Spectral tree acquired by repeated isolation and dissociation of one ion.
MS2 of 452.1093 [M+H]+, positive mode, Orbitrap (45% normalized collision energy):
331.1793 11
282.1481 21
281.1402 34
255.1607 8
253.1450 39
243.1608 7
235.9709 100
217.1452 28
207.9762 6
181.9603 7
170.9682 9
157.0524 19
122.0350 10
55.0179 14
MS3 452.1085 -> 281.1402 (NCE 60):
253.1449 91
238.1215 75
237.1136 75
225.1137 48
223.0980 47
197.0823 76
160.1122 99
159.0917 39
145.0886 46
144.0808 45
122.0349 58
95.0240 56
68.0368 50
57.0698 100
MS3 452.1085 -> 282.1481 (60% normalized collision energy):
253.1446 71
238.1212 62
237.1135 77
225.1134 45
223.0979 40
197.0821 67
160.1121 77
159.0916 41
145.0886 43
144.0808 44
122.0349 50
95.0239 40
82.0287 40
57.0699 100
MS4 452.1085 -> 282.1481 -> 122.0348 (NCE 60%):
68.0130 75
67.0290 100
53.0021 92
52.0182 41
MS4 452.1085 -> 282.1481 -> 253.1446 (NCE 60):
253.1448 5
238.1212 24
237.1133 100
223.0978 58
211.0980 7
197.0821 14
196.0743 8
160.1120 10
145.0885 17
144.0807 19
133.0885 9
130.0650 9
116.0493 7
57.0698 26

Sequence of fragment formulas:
C22H23BrN5O+ -(C6H6BrN)-> C16H17N4O+
C22H23BrN5O+ -(C6H5BrN)-> C16H18N4O+ -(CHO)-> C15H17N4+
Predicted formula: C22H22BrN5O. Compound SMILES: CC(C)(C)c1ccc(-c2nc3nc(CNc4ccc(Br)cc4)cc(=O)n3[nH]2)cc1. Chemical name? 5-{[(4-BROMOPHENYL)AMINO]METHYL}-2-(4-TERT-BUTYLPHENYL)-4H,7H-[1,2,4]TRIAZOLO[1,5-A]PYRIMIDIN-7-ONE.
